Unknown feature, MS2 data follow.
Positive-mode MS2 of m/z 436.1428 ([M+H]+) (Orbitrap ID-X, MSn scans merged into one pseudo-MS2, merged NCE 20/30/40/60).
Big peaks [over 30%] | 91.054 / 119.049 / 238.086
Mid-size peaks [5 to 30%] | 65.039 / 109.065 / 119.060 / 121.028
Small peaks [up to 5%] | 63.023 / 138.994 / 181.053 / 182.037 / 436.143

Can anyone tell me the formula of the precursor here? C24H23ClN3O3+
What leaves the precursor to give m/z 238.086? C9H11ClN2O
Determine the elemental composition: C24H22ClN3O3
SMILES: Cc1ccc(C(=O)Nc2ccc(C(=O)NCCNC(=O)c3ccccc3Cl)cc2)cc1
